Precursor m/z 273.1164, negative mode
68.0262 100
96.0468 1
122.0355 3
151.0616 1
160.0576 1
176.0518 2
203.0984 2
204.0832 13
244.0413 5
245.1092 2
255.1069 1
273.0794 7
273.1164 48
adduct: [M-H]-
formula: C14H15FN4O
precursor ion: C14H14FN4O-
fragments: 204.0832 C12H11FNO-, 68.0262 C2H2N3-
groups: amide, benzene ring, aryl fluoride
smiles: C(CC(=O)NC1CC1c1ccc(F)cc1)n1ccnn1
instrument: Bruker timsTOF Pro 2
collision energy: stepped 20/40/60 eV
ccs: 166.7
